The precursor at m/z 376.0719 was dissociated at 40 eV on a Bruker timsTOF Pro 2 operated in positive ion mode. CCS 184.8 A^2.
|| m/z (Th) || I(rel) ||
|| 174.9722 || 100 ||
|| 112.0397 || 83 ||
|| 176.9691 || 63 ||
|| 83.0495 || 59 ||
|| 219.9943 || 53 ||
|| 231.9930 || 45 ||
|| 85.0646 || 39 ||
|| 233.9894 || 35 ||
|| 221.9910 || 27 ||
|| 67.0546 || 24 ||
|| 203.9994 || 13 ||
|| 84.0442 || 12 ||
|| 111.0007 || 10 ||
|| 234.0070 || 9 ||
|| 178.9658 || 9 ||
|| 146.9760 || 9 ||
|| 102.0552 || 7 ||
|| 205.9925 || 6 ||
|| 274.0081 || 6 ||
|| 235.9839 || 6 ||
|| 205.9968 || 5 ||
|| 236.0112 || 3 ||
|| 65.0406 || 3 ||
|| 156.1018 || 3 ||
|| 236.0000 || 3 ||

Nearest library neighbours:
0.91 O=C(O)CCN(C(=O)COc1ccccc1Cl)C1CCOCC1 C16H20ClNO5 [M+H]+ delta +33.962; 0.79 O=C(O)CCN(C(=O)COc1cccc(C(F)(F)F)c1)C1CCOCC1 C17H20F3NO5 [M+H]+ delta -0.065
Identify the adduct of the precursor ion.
[M+H]+
Determine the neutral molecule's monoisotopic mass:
375.0640
Give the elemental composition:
C16H19Cl2NO5
Best-matching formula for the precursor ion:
C16H20Cl2NO5+
Determine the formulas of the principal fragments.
231.9930 C9H8Cl2NO2+; 174.9722 C7H5Cl2O+; 112.0397 C5H6NO2+; 85.0646 C5H9O+; 83.0495 C5H7O+
Unsaturation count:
7
Top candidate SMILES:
O=C(O)CCN(C(=O)COc1cc(Cl)ccc1Cl)C1CCOCC1
